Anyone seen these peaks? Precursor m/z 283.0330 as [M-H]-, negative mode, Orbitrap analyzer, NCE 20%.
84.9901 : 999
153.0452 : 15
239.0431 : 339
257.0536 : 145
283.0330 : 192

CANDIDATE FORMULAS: C12H7F3N2O3 (-2.1 ppm), C12H10ClF5 (+4.1 ppm), C14H11ClF2O2 (-4.5 ppm), C5H13ClF3N4O2P (-4.9 ppm); 27 CHNOPSFCl formulas within 5 ppm
FORMULA: C12H7F3N2O3
PRECURSOR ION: C12H6F3N2O3-
FRAGMENTS: 239.0431 C11H6F3N2O-, 84.9901 CF3O-
SMILES: O=C(O)c1cncc(-c2ccc(OC(F)(F)F)cc2)n1
